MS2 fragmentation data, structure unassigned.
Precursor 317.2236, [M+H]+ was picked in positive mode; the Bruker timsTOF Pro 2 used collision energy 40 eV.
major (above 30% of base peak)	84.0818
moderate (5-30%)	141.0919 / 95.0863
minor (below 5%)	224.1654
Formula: C19H28N2O2
Smiles: CCC1CC(C(=O)N2CCCC(Nc3ccccc3)C2)CCO1
